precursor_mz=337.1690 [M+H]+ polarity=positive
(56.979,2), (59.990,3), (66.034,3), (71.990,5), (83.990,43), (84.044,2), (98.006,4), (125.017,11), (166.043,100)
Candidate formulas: C16H24N4O2S (-0.8 ppm), C24H20N2 (-2.8 ppm), C9H24N10S2 (-2.9 ppm), C11H19F3N8O (-5.0 ppm); 20 CHNOPSFCl formulas within 5 ppm
Elemental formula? C16H24N4O2S
Annotated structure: Cc1nn2c(CNC3CCOC4(CCOCC4)C3)c(C)nc2s1
Which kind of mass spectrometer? Orbitrap ID-X
Collision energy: NCE 60%
